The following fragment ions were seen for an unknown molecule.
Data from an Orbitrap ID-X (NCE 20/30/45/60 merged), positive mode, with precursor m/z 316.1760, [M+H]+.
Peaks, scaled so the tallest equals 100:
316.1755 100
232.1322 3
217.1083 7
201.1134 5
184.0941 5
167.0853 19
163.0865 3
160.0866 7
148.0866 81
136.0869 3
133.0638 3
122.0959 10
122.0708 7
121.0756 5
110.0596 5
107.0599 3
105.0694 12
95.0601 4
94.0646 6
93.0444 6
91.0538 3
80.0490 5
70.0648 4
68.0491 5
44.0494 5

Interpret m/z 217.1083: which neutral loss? C5H9NO
Provide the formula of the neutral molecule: C16H21N5O2
Groups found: amide, aniline nitrogen
2D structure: Cc1ccc(N2CC(N(C)C(=O)Cc3c(C)noc3C)C2)nn1
